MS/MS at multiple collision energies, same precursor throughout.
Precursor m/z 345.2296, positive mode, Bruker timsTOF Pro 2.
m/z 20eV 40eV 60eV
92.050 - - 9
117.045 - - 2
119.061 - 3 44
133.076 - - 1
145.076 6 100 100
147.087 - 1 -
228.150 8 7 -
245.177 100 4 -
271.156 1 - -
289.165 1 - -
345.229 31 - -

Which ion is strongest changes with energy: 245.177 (C14H21N4+) at the low end, 145.076 (C9H9N2+) at the high end.
ADDUCT: [M+H]+
FORMULA: C19H28N4O2
SMILES: Cc1ccc2nc(CN3CCC(NC(=O)OC(C)(C)C)CC3)cn2c1
